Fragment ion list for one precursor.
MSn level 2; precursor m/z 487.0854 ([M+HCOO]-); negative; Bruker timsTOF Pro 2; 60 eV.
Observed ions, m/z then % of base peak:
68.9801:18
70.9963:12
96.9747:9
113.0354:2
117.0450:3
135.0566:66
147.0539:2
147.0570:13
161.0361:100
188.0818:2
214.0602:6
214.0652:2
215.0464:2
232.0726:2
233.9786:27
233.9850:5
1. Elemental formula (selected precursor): C22H20ClN4O5S-
2. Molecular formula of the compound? C21H19ClN4O3S
3. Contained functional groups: amide; benzene ring; thiazole; aryl chloride
4. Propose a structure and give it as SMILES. NC(=O)CCNC(=O)c1cccc(NC(=O)Cc2csc(-c3ccccc3Cl)n2)c1
